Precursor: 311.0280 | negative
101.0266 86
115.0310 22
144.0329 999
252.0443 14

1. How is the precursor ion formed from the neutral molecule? [M-H]-
2. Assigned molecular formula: C11H12N4O3S2
3. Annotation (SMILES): CCNS(=O)(=O)c1ccc(C(=O)Nc2nncs2)cc1
4. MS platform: Bruker timsTOF Pro 2
5. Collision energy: 60 eV
6. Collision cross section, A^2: 171.1
